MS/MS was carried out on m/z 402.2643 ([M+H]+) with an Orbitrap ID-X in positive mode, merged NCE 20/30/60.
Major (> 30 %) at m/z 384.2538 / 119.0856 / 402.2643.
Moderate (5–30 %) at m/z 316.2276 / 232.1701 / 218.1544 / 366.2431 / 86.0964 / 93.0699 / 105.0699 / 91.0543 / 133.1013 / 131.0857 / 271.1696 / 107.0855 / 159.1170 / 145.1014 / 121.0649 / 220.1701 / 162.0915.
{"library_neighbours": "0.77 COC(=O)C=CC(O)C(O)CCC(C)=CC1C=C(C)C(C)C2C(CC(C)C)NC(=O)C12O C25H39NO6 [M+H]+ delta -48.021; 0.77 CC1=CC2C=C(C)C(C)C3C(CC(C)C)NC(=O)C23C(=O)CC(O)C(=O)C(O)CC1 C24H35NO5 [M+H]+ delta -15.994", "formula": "C24H35NO4", "fragments": "384.2538 C24H34NO3+; 366.2431 C24H32NO2+; 316.2276 C20H30NO2+; 271.1696 C18H23O2+; 86.0964 C5H12N+", "neutral_losses": "H2O (water) to 384.2538; H4O2 (two waters) to 366.2431", "class": "Organoheterocyclic compounds > Isoindoles and derivatives > Isoindolines", "groups": "lactone; lactam; alcohol", "smiles": "CC1=CC2C=C(C)C(C)C3C(CC(C)C)NC(=O)C23OC(=O)C=CCC(O)CC1"}
